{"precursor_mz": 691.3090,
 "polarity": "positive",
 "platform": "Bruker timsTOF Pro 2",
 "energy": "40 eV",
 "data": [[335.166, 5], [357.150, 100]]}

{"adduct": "[2M+Na]+", "neutral_mass": "334.1605", "formula": "C17H20F2N4O"}
